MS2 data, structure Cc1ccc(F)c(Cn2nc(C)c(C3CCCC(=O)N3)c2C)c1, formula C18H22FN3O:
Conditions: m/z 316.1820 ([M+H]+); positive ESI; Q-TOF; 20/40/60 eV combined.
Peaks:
{316.1826, 43}
{219.1297, 3}
{135.0922, 2}
{123.0611, 100}
{103.0548, 13}
{97.0452, 3}
{77.0387, 13}
